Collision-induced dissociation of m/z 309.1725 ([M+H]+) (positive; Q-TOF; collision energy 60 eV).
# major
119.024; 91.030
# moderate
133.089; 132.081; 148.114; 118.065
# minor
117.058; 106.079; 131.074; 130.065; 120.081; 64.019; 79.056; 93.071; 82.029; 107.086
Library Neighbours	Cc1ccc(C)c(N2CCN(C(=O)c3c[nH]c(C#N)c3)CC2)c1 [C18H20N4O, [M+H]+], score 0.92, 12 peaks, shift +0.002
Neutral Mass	308.1637
Formula	C18H20N4O
Fragments	133.089 C9H11N+, 119.024 C6H3N2O+, 91.030 C5H3N2+
Smiles	C(#N)c1cc(C(=O)N2CCN(c3cccc(C)c3C)CC2)c[nH]1
